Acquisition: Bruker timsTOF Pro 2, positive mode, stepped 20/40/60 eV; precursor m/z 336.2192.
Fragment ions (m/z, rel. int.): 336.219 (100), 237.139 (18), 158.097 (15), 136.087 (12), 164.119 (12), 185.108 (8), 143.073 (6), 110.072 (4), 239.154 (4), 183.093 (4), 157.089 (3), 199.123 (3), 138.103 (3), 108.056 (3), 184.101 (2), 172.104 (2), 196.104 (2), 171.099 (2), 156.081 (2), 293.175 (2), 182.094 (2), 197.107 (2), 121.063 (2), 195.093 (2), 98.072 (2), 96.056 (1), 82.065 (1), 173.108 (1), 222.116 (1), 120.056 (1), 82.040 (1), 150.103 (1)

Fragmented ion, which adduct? [M+H]+. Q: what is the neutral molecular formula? C20H25N5. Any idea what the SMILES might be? CCn1cnnc1C1CCN(c2c(C)c(C)nc3ccccc23)CC1. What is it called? 4-[4-(4-ethyl-4H-1,2,4-triazol-3-yl)piperidin-1-yl]-2,3-dimethylquinoline.
